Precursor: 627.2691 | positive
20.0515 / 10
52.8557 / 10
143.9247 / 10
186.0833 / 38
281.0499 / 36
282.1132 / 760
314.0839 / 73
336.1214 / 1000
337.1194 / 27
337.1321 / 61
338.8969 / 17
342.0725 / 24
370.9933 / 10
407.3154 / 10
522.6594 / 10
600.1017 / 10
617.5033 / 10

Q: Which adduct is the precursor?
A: [2M+H]+
Q: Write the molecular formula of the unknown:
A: C18H19NO4
Q: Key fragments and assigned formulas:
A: 282.1132 C17H16NO3+
Q: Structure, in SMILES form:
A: COC(=O)c1cccc(C(=O)Nc2cccc(C(C)OC)c2)c1
Q: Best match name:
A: methyl 3-{[3-(1-methoxyethyl)phenyl]carbamoyl}benzoate
Q: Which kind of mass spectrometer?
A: Bruker timsTOF Pro 2
Q: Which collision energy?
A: 40 eV
Q: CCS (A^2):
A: 237.6
